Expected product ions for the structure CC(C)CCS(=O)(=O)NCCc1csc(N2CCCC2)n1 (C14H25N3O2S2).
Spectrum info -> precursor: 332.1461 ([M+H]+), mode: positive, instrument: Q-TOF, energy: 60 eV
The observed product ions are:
85.011 (72), 97.076 (46), 114.038 (19), 127.033 (40), 139.033 (68), 168.072 (100), 169.079 (73), 181.080 (89)
Ion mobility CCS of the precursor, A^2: 178.3
